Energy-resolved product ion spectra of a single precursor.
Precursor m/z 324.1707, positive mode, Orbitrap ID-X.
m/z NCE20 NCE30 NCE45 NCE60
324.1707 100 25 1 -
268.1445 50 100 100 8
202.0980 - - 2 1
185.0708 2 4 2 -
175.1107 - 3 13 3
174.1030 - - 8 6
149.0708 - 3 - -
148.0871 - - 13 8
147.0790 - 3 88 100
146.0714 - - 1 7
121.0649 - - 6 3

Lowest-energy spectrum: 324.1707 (C19H22N3O2+) on top. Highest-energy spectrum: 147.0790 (C8H9N3+) on top.
{"adduct": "[M+H]+", "formula": "C19H21N3O2", "smiles": "CCC(=O)N=c1n(C)c2ccccc2n1CCOc1ccccc1"}
